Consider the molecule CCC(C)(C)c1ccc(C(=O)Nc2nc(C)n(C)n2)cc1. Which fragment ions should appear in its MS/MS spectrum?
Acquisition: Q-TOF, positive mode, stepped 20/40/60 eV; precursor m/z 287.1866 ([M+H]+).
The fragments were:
above 30% of base peak: 269.176 [C16H21N4+],287.187 [C16H23N4O+]
5-30%: 117.070 [C9H9+],118.078 [C9H10+],146.073,175.112 [C12H15O+],225.114 [C13H13N4+],239.129 [C14H15N4+],240.137
below 5%: 90.047,91.055,103.055,105.070,115.055 [C9H7+],139.062 [C5H7N4O+],145.065 [C10H9O+],160.088
Ion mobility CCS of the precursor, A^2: 179.3
